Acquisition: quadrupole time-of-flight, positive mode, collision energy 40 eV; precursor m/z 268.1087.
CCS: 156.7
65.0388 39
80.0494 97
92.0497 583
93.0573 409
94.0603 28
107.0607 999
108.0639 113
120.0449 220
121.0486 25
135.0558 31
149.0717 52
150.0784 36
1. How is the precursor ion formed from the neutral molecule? [M+H]+
2. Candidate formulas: C10H16F3N3S (-1.0 ppm), C7H15ClFN7O (+1.3 ppm), C12H14FN3O3 (-1.9 ppm), C15H13N3O2 (+2.4 ppm), C10H14ClN7 (+5.6 ppm); 19 CHNOPSFCl formulas within 10 ppm
3. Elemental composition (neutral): C15H13N3O2
4. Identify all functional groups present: amide; nitrile; benzene ring; pyridine
5. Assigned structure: N#Cc1ccccc1OCC(=O)NCc1cccnc1
